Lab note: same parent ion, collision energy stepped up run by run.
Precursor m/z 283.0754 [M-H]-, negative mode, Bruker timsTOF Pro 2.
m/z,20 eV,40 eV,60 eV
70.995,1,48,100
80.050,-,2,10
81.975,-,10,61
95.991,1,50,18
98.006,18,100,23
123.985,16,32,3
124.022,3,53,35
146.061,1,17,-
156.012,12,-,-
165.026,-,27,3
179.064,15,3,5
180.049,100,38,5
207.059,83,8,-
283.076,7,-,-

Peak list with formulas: 207.059 C10H11N2OS-, 180.049 C9H10NOS-, 179.064 C9H11N2S-, 165.026 C8H7NOS-, 123.985 C5H2NOS-, 98.006 C4H4NS-, 95.991 C4H2NS-, 81.975 C3NS-
What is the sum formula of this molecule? C12H16N2O4S
Compound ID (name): 2-(methoxymethyl)-1-(4-methyl-1,3-thiazole-5-carbonyl)pyrrolidine-2-carboxylic acid
What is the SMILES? COCC1(C(=O)O)CCCN1C(=O)c1scnc1C
